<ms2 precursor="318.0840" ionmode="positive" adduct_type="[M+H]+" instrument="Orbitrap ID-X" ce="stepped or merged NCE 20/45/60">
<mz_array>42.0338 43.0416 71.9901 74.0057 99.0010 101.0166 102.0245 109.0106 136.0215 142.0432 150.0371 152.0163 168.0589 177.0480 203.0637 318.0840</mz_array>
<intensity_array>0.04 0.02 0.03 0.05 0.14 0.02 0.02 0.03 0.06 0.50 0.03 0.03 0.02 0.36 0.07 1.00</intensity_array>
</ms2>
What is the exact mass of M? 317.0769
Give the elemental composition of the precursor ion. C14H16N5S2+
Which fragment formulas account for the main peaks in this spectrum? 177.0480 C9H9N2S+, 142.0432 C5H8N3S+, 99.0010 C3H3N2S+
Give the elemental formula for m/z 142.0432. C5H8N3S+
What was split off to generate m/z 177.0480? C5H7N3S
Provide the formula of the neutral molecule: C14H15N5S2
Number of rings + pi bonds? 10
Moieties: aniline nitrogen, benzene ring, piperazine
Annotated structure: Cc1nnc(N2CCN(c3nsc4ccccc34)CC2)s1
